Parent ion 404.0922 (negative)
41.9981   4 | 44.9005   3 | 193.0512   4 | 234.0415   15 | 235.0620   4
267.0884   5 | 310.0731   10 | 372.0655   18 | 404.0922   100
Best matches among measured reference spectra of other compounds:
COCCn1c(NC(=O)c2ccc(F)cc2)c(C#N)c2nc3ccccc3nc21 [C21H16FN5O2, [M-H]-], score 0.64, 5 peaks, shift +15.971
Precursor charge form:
[M-H]-
Based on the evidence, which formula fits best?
C21H16ClN5O2
Ion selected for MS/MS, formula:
C21H15ClN5O2-
What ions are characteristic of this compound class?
41.9981 = cyanate
SMILES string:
COCCn1c(NC(=O)c2ccccc2Cl)c(C#N)c2nc3ccccc3nc21
MS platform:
Orbitrap ID-X
Energy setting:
merged NCE 20/45/60
